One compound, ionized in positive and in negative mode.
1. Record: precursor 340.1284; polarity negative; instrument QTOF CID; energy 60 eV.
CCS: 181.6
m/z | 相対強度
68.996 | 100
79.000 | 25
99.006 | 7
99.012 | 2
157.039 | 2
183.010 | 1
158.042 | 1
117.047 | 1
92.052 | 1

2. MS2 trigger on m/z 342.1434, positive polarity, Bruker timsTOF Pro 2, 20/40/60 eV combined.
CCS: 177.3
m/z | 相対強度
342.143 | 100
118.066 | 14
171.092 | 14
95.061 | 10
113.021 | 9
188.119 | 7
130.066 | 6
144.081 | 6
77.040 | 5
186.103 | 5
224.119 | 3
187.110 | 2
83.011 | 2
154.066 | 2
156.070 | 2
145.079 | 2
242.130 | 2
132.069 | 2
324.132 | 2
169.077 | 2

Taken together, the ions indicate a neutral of 341.1357 from 340.1284 as [M-H]-, 341.1361 from 342.1434 as [M+H]+.
Formula	C16H18F3N3O2
Fragments	from the [M+H]+ precursor, 188.119 C11H14N3+; 113.021 C3H4F3O+; 95.061 C5H7N2+; 77.040 C3H6FO+
Smiles	Cc1nn(-c2ccccc2)c(C)c1NC(=O)CCOCC(F)(F)F
Name	N-(3,5-dimethyl-1-phenyl-1H-pyrazol-4-yl)-3-(2,2,2-trifluoroethoxy)propanamide
